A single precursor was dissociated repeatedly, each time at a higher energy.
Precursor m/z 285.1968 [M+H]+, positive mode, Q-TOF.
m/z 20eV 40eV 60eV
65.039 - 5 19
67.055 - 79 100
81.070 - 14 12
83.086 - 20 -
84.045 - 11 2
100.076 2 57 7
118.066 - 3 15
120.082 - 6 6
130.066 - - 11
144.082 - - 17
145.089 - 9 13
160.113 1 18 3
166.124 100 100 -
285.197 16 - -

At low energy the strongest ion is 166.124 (C10H16NO+), but at high energy 67.055 (C5H7+) outgrows it.
What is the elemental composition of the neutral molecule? C18H24N2O
Substance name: 2-(cyclopent-2-en-1-yl)-N-[2-(2,3-dihydro-1H-indol-1-yl)propyl]acetamide
Please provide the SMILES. C1CC=CC1CC(=O)NCC(C)N1CCc2ccccc21
